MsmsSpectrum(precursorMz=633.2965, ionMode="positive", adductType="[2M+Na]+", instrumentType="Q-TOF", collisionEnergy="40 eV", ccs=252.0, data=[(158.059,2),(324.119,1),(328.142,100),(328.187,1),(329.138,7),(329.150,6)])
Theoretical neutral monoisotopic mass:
305.1528
What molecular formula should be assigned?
C19H19N3O
Formula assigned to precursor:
C38H38N6NaO2+
Annotation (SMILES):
Cn1ccc2c(C(=O)N3CCCC3c3ccccn3)cccc21
